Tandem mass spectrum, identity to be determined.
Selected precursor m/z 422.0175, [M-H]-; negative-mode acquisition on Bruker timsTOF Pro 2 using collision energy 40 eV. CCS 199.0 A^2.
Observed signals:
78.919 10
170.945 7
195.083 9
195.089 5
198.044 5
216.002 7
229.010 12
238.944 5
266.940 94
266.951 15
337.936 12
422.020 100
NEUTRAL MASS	423.0252
PRECURSOR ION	C17H17BrN3O3S-
DIAGNOSTIC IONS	78.919 = bromide
FORMULA	C17H18BrN3O3S
SMILES	O=C(Nc1nc(CN2CCCCC2)cs1)c1cc(Br)c2c(c1)OCO2
NAME	7-bromo-N-{4-[(piperidin-1-yl)methyl]-1,3-thiazol-2-yl}-1,3-dioxaindane-5-carboxamide
